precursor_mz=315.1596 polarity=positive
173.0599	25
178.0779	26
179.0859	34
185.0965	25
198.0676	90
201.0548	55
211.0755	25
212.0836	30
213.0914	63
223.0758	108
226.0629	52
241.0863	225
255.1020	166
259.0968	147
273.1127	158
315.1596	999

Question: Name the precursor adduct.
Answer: [M+H]+
Question: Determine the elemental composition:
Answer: C19H22O4
Question: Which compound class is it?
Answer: Phenylpropanoids and polyketides > Coumarins and derivatives > Furanocoumarins
Question: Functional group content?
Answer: alcohol; benzene ring
Question: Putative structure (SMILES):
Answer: C=CC(C)(C)c1cc2cc3c(cc2oc1=O)OC(C(C)(C)O)C3
Question: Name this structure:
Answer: Rutamarin alcohol
Question: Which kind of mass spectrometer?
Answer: Orbitrap ID-X
Question: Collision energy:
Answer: merged NCE 20/45/60
